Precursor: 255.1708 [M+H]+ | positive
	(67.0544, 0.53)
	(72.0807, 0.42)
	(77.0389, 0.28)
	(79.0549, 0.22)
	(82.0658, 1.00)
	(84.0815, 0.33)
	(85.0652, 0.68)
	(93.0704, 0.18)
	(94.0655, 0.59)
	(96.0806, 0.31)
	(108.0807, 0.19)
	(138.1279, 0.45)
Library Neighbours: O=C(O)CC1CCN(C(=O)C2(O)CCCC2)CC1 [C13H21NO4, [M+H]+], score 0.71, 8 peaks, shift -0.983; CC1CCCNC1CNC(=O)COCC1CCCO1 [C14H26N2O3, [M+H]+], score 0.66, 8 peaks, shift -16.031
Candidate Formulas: C13H22N2O3 (+1.9 ppm), C11H24F2N2S (+2.7 ppm), C7H23N6O2P (+6.0 ppm), C11H19FN6 (-7.9 ppm), C13H22F4 (-8.8 ppm); 8 CHNOPSFCl formulas within 10 ppm
Formula: C13H22N2O3
Fragments: 94.0655 C6H8N+, 85.0652 C5H9O+, 82.0658 C5H8N+
Smiles: CNC(=O)CC(=O)N1CC(C)(C)OC2CCCC21
Instrument: Bruker timsTOF Pro 2
Collision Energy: 60 eV
Ccs: 158.4
